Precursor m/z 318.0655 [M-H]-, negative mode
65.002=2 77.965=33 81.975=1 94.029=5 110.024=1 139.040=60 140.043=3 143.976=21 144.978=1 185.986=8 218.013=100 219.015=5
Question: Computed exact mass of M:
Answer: 319.0726
Question: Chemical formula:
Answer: C12H17NO7S
Question: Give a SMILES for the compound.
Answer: COC(=O)c1cc(S(=O)(=O)NC(C)(C)CC(=O)O)oc1C
Question: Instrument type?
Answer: Bruker timsTOF Pro 2
Question: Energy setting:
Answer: 40 eV
Question: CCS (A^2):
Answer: 238.2
